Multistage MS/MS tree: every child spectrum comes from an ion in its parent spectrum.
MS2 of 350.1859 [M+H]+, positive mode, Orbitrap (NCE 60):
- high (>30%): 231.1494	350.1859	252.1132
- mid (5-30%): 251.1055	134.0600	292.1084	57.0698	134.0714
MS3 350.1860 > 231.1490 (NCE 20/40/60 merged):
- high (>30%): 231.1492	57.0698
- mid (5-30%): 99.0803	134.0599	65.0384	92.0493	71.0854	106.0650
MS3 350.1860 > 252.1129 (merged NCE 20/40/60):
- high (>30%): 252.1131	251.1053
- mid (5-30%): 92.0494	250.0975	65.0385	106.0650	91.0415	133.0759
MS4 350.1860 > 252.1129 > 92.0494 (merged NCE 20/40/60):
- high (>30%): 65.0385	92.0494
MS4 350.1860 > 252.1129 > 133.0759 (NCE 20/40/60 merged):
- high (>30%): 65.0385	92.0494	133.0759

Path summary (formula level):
C21H24N3O2+ -(C6H10O)-> C15H14N3O+ -(C9H8N2O)-> C6H6N+
C21H24N3O2+ -(C6H10O)-> C15H14N3O+ -(C7H5NO)-> C8H9N2+
Molecular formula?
C21H23N3O2
Tentative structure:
Cc1nc2ccccc2c(=O)n1-c1cccc(NC(=O)CC(C)(C)C)c1
